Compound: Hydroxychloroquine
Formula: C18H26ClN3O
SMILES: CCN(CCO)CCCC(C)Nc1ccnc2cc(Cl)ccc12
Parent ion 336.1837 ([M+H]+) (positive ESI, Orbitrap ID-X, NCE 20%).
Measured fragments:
90.0914 / 2 <C4H12NO+>
158.1541 / 22 <C9H20NO+>
164.0264 / 2 <C9H7ClN+>
247.0999 / 100 <C14H16ClN2+>
336.1838 / 57 <C18H27ClN3O+>
